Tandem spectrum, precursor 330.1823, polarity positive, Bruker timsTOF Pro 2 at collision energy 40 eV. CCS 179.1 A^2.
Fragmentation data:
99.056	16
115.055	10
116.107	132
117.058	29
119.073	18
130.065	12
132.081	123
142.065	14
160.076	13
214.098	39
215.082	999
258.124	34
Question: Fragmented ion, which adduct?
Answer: [M+H]+
Question: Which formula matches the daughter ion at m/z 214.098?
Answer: C12H12N3O+
Question: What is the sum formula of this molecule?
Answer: C18H23N3O3
Question: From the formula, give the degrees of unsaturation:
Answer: 9
Question: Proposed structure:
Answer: CCc1ccccc1-n1cc(O)c(C(=O)N2CCOCCC2C)n1
Question: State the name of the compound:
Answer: 1-(2-ethylphenyl)-3-(5-methyl-1,4-oxazepane-4-carbonyl)-1H-pyrazol-4-ol
